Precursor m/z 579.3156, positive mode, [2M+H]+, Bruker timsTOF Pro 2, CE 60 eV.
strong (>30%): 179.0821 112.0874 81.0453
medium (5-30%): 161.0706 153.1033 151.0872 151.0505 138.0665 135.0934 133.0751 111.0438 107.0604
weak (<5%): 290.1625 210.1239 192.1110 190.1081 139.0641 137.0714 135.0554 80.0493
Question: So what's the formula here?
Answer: C14H19N5O2
Question: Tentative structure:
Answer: CN(Cc1cc[nH]n1)C(=O)C1CCCOC1c1cn[nH]c1
Question: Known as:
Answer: (2R,3R)-N-methyl-N-[(1H-pyrazol-3-yl)methyl]-2-(1H-pyrazol-4-yl)oxane-3-carboxamide
